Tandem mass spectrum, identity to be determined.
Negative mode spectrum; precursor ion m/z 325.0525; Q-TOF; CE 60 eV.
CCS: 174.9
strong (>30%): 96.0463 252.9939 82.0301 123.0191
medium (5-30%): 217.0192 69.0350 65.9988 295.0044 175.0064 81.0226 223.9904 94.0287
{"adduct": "[M-H]-", "formula": "C15H16Cl2N2O2", "groups": "amide; benzene ring; aryl chloride", "smiles": "Cc1noc(C)c1C(=O)NC(C)(C)c1ccc(Cl)c(Cl)c1", "name": "N-[2-(3,4-dichlorophenyl)propan-2-yl]-3,5-dimethyl-1,2-oxazole-4-carboxamide"}
